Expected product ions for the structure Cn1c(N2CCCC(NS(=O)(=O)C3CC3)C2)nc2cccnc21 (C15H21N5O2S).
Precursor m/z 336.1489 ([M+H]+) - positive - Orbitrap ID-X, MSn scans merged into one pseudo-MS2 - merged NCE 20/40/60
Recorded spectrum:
- BIG PEAKS, > 30 %: 161.0820 / 187.0977 / 336.1487
- MID-SIZE PEAKS, 5–30 %: 78.0337 / 93.0446 / 120.0555 / 132.0555 / 134.0711 / 147.0664 / 149.0820 / 171.0664 / 172.0743 / 173.0821 / 215.1291
- SMALL PEAKS, ≤ 5 %: 105.0446 / 133.0633
